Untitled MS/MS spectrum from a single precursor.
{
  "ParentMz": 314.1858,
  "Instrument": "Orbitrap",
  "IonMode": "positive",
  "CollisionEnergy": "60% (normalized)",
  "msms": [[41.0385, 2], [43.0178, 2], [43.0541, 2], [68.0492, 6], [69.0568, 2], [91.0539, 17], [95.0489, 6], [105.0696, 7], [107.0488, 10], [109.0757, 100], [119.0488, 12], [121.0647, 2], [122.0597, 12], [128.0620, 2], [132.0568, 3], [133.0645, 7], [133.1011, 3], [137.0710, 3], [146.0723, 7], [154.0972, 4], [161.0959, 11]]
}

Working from [M+H]+: M = 314.1858 - 1.0073 = 313.1785 Da.
Of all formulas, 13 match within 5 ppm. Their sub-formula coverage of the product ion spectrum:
C13H24ClN7 +1.1 ppm, 84%
C18H23N3O2 -1.6 ppm, 100%
C11H20FN9O +3.3 ppm, 100%
Fragment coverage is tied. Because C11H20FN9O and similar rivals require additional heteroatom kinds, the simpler C18H23N3O2 is chosen (-1.6 ppm; RDBE 9).
Sub-formulas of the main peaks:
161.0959 C11H13O+, loss of C7H11N3O
122.0597 C7H8NO+, loss of C11H16N2O
119.0488 C8H7O+, loss of C10H17N3O
109.0757 C6H9N2+, loss of C12H15NO2
91.0539 C7H7+, loss of C11H17N3O2; benzyl/tropylium
We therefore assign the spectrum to Cc1n[nH]c(C)c1CC(=O)NC1CC(C)(C)Oc2ccccc21, a compound of formula C18H23N3O2.
